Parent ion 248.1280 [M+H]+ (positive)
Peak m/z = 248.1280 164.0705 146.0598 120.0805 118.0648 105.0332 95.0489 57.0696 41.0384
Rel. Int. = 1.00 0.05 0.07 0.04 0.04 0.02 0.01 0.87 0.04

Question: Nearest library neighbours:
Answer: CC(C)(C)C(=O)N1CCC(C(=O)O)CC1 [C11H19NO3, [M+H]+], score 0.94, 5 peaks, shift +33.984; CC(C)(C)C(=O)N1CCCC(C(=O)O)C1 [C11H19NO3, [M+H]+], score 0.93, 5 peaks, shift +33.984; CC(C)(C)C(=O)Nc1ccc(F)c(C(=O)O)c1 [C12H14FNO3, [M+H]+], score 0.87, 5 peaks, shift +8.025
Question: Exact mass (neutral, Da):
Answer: 247.1208
Question: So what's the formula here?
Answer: C14H17NO3
Question: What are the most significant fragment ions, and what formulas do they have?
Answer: 164.0705 C9H10NO2+; 146.0598 C9H8NO+; 120.0805 C8H10N+; 57.0696 C4H9+; 41.0384 C3H5+
Question: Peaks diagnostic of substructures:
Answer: 105.0332 = benzoyl; 57.0696 = butyl cation
Question: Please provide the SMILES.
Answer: CC(C)(C)C(=O)N1CCc2cc(C(=O)O)ccc21
Question: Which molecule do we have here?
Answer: 1-(2,2-dimethylpropanoyl)-2,3-dihydro-1H-indole-5-carboxylic acid
Question: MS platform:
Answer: Orbitrap ID-X
Question: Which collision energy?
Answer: stepped or merged NCE 20/30/60
